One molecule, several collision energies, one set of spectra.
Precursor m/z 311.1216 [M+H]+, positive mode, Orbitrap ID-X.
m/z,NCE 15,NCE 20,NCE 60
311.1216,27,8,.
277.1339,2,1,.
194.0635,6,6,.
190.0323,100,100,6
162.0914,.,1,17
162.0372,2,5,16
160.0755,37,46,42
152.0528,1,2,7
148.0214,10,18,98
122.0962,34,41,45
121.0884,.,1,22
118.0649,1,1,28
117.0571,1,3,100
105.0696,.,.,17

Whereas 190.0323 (C10H8NOS+) is the most intense fragment under gentle conditions, 117.0571 (C8H7N+) prevails under harsh ones.
Question: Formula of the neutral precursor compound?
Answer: C18H18N2OS
Question: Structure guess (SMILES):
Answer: c1(NC(=O)CSc2c[nH]c3ccccc23)cc(C)cc(C)c1
